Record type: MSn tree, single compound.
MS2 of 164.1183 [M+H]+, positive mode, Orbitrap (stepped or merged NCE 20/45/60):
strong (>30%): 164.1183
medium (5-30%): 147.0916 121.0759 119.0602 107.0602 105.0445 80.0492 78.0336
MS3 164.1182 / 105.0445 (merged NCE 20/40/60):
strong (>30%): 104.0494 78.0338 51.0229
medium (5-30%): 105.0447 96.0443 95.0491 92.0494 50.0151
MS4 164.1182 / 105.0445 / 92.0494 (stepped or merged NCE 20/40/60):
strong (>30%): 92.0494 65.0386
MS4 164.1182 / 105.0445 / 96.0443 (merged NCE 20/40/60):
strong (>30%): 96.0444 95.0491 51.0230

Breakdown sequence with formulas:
C9H14N3+, minus C3H9N gives C6H5N2+
Top-ranked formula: C9H13N3. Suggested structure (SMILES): NC1CCN(c2cccnc2)C1.
